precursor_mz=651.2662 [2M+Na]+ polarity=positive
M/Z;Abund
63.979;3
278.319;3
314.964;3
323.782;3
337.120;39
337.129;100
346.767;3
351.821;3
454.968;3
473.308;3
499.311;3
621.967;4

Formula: C16H18N4O3
Instrument: Bruker timsTOF Pro 2
Collision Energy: 20 eV
Ccs: 234.0
